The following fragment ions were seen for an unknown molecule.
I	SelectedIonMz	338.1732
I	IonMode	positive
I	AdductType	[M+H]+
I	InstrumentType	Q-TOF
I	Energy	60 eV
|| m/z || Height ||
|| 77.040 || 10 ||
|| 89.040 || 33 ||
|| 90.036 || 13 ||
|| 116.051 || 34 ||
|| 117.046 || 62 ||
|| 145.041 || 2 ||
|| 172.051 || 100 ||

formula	C17H19N7O
name	2-phenyl-4-[3-(propan-2-yl)-5H,6H,7H,8H-[1,2,4]triazolo[4,3-a]pyrazine-7-carbonyl]-2H-1,2,3-triazole
smiles	CC(C)c1nnc2n1CCN(C(=O)c1cnn(-c3ccccc3)n1)C2
